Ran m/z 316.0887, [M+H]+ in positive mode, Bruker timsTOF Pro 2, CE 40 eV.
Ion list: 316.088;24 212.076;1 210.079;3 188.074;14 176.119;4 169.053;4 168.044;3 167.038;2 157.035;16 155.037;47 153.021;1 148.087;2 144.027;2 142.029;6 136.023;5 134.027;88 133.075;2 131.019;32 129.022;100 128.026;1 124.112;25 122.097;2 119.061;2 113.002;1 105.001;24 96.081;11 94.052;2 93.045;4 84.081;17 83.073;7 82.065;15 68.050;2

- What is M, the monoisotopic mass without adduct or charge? 315.0808
- Major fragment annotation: 155.037 C7H8ClN2+, 134.027 C4H8NO2S+, 129.022 C5H6ClN2+
- Key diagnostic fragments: 84.081 = tetrahydropyridinium (piperidine type)
- What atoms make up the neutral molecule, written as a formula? C13H18ClN3O2S
- Anyone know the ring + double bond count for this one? 6
- Functional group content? aniline nitrogen, sulfonamide, pyridine, piperidine, aryl chloride
- Elucidated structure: O=S(=O)(C1CC1)N1CCC(Nc2ccncc2Cl)CC1
- Any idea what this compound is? 3-chloro-N-[1-(cyclopropanesulfonyl)piperidin-4-yl]pyridin-4-amine
